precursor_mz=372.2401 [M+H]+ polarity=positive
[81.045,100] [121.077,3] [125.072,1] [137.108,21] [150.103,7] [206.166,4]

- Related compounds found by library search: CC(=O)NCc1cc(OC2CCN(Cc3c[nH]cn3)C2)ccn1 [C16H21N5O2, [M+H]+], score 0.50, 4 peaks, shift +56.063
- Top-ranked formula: C20H29N5O2
- Best-matching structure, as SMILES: CC(=O)NCc1cc(OC2CCN(Cc3cnn(C(C)(C)C)c3)C2)ccn1
- Instrument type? Bruker timsTOF Pro 2
- Energy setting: 40 eV
- CCS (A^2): 189.3
